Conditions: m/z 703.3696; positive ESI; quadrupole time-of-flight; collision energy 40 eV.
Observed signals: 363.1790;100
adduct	[2M+Na]+
neutral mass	340.1899
formula	C19H24N4O2
